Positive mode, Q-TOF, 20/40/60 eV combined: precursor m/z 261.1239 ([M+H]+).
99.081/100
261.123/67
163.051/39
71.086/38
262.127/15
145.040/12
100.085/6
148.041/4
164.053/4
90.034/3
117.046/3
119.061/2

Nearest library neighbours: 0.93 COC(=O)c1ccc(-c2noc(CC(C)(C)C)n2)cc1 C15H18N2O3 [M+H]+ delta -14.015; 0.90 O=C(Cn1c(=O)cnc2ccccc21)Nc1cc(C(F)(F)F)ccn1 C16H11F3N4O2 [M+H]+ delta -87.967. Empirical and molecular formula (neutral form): C14H16N2O3. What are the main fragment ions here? 163.051 C8H7N2O2+, 145.040 C8H5N2O+, 71.086 C5H11+. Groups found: carboxylic acid; benzene ring. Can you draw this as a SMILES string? CC(C)(C)Cc1nc(-c2cccc(C(=O)O)c2)no1.
